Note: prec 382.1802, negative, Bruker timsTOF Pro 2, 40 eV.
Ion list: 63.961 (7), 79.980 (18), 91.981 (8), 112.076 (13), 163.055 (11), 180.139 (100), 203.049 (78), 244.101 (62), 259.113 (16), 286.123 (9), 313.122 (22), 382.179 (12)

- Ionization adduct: [M-H]-
- Formula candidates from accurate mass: C17H31ClFNO5 (0.0 ppm), C21H26ClN5 (-0.5 ppm), C18H29N3O4S (-1.0 ppm), C17H27FN5O2P (-3.0 ppm); 66 CHNOPSFCl formulas within 10 ppm
- Formula: C18H29N3O4S
- State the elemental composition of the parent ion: C18H28N3O4S-
- Note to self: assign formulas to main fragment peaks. 313.122 C14H21N2O4S-; 259.113 C11H19N2O3S-; 244.101 C11H18NO3S-; 203.049 C7H11N2O3S-; 180.139 C11H18NO-; 163.055 C5H11N2O2S-; 112.076 C6H10NO-; 79.980 H2NO2S-
- Mass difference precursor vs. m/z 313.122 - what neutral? C4H7N
- What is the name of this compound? 1-cyclopentanecarbonyl-N-{[3-(propan-2-yl)-1,2-oxazol-5-yl]methyl}piperidine-3-sulfonamide
- Can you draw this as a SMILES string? CC(C)c1cc(CNS(=O)(=O)C2CCCN(C(=O)C3CCCC3)C2)on1
